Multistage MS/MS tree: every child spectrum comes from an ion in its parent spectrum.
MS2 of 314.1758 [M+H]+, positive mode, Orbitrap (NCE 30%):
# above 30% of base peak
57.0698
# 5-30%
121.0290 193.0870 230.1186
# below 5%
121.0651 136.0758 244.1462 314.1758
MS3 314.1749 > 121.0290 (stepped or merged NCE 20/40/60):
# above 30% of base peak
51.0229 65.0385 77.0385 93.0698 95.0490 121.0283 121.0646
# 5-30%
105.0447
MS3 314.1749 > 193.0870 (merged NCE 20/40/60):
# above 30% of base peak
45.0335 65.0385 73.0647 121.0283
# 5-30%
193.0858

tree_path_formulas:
C19H24NO3+ -(C12H19NO)-> C7H5O2+
Assigned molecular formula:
C19H23NO3
Identify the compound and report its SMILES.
c1(OCCOc2ccccc2NC(=O)C(C)(C)C)ccccc1
